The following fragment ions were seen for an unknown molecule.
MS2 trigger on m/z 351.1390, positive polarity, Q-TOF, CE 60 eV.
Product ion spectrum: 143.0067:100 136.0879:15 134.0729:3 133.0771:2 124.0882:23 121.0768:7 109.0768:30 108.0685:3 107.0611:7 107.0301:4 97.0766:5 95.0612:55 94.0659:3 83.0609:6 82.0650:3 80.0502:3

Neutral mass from [M+H]+: 351.1390 - 1.0073 = 350.1317 Da.
Mass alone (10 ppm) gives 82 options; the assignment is C17H20ClFN4O, error +2.2 ppm, RDBE 9.
Assigned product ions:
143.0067 C7H5ClF+, loss of C10H16N4O
108.0685 C6H8N2+, loss of C11H13ClFN2O
107.0301 C7H4F+, loss of C10H17ClN4O
97.0766 C5H9N2+, loss of C12H12ClFN2O
83.0609 C4H7N2+, loss of C13H14ClFN2O
82.0650 C5H8N+, loss of C12H13ClFN3O
Record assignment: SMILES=CN(Cc1c(F)cccc1Cl)C(=O)C1CNCC1c1cnn(C)c1; formula=C17H20ClFN4O
